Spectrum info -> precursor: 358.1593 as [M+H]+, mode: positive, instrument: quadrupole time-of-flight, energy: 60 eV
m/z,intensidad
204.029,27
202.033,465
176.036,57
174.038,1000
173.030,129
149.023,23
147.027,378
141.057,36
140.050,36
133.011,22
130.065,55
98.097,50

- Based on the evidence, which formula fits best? C19H23N3O2S
- What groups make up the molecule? amide; pyridine; thiophene
- Give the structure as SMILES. CNC(=O)C1(NC(=O)c2ccc(-c3cccs3)nc2C)CCCCC1
